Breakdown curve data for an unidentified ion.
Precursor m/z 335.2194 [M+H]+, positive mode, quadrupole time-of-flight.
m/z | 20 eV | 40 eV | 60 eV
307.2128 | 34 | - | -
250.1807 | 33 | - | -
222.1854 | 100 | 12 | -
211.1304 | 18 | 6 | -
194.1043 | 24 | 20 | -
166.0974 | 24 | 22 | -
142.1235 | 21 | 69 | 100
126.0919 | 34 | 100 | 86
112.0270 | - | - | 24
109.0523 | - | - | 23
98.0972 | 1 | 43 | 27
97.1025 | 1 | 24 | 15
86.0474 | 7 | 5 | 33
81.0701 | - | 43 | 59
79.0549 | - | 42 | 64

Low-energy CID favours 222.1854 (C14H24NO+), whereas high-energy CID favours 142.1235 (C8H16NO+).
Label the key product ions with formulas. 250.1807 C15H24NO2+; 222.1854 C14H24NO+; 211.1304 C8H15N6O+; 194.1043 C8H12N5O+; 142.1235 C8H16NO+; 126.0919 C7H12NO+; 112.0270 C2H2N5O+; 98.0972 C6H12N+
Give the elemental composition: C16H26N6O2
SMILES: O=C(CC1CCCCC1)NC1CCC(C(=O)Nc2nnn[nH]2)CC1
